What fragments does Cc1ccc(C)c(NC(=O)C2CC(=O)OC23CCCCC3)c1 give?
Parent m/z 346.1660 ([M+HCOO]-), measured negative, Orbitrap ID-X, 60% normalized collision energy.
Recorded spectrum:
strong (>30%): 174.0916 202.0864 120.0812
medium (5-30%): 156.0810 158.0966
weak (<5%): 44.9977 184.0759 130.0655
